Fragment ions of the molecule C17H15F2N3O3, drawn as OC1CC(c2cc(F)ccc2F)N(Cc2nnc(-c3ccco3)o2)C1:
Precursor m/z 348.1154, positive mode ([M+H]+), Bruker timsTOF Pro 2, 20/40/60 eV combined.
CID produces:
peaks = {127.036: 45, 141.052: 2, 165.052: 4, 167.068: 16, 182.078: 3, 194.078: 10, 212.089: 100, 348.116: 6}
CCS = 178.9
